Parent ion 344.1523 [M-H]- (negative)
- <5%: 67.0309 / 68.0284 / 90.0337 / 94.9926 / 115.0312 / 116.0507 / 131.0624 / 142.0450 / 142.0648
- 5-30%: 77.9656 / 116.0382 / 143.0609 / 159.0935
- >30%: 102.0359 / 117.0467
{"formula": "C20H19N5O", "fragments": "159.0935 C10H11N2-; 117.0467 C7H5N2-; 102.0359 C7H4N-", "smiles": "CC(NC(=O)CNc1ccc(C#N)cc1)c1cccc(-n2cccn2)c1", "instrument": "Bruker timsTOF Pro 2", "collision_energy": "60 eV", "ccs": "191.3"}
